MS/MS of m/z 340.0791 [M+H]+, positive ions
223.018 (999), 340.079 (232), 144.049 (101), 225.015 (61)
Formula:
C14H17N3O3S2
Number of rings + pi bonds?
8
Structural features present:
amide; sulfone; thioether; pyridine; imidazole
Structure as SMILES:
CS(=O)(=O)c1nc(C(=O)N2CCCSCC2)c2ccccn12
Instrument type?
Bruker timsTOF Pro 2
Energy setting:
20 eV
CCS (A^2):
175.0
